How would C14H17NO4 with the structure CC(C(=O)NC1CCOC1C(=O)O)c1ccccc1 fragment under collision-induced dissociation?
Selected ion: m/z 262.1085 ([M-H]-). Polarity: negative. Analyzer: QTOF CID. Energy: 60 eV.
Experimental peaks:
#mass	Abund [%]
75.008	100
130.048	35
130.062	18
Ion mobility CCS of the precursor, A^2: 176.1
